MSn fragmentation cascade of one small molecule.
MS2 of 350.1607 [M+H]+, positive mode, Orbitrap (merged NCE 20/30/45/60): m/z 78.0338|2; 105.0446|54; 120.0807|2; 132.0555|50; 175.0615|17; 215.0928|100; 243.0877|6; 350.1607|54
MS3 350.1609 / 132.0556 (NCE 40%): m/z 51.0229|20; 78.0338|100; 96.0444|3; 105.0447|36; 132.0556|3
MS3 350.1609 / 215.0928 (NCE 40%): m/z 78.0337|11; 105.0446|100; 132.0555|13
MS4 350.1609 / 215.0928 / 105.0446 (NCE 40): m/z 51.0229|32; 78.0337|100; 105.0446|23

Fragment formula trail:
C19H20N5O2+, minus C12H14N2O2 gives C7H6N3+
C19H20N5O2+, minus C8H9NO gives C11H11N4O+
Question: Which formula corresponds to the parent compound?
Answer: C19H19N5O2
Question: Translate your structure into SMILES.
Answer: c1(=O)n(CC(=O)Nc2ccccc2C)nc(-c2cccnc2)n1C1CC1
